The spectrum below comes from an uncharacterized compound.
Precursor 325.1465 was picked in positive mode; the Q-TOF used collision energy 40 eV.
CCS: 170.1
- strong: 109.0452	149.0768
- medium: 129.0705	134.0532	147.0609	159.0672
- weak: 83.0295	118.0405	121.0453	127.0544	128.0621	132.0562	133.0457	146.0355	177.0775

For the [M+H]+ case the neutral comes to 325.1465 - 1.0073 = 324.1392 Da.
The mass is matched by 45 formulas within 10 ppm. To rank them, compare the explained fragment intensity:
C15H18F2N4O2 -1.7 ppm, 100%
C18H17FN4O +1.8 ppm, 100%
C15H21FN4OS -8.6 ppm, 100%
C11H14F2N10 +6.6 ppm, 99%
C18H25FS2 +3.2 ppm, 93%
Fragments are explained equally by C18H17FN4O and C15H18F2N4O2; identified formula C18H17FN4O (+1.8 ppm, RDBE 12).
Interpretation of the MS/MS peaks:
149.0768 C10H10F+, loss of C8H8N4O
147.0609 C10H8F+, loss of C8H10N4O
134.0532 C9H7F+, loss of C9H11N4O
121.0453 C8H6F+, loss of C10H12N4O
109.0452 C7H6F+, loss of C11H12N4O; fluorobenzyl
Pieces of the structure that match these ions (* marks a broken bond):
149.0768 *C(c1ccc(F)cc1)C1CC1
147.0609 *C(c1ccc(F)cc1)C1CC1
109.0452 *C(*)c1ccc(F)cc1
Confirmed: CN(C(=O)c1nccn2ccnc12)C(c1ccc(F)cc1)C1CC1 (C18H17FN4O).
